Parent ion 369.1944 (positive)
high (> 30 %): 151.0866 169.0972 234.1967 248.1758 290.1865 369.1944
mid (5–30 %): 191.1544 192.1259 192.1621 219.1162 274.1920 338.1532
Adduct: [M+H]+
Candidate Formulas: C14H26F2N4O5 (0.0 ppm), C12H29ClN8OS (-0.6 ppm), C17H28N4O3S (-3.0 ppm), C13H30ClN6O2P (+4.0 ppm), C25H24N2O (-4.7 ppm); 27 CHNOPSFCl formulas within 5 ppm
Formula: C17H28N4O3S
Neutral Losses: CH5N (methylamine) to 338.1532
Rdbe: 6
Smiles: CN=S1(=O)CCC2(CC1)CN(C(=O)c1nc[nH]c1C(C)(C)C)CCO2
Instrument: Orbitrap ID-X
Collision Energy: NCE 30
